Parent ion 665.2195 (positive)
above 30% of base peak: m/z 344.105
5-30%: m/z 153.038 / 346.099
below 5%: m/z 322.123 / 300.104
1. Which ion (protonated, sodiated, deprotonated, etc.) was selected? [2M+Na]+
2. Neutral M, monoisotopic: 321.1147
3. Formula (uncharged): C15H19N3O3S
4. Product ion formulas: 153.038 C8H9OS+
5. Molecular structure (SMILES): CCc1cc(C(=O)NC2(c3ncon3)CCOCC2)sc1C
6. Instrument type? Bruker timsTOF Pro 2
7. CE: 40 eV
8. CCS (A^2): 260.4
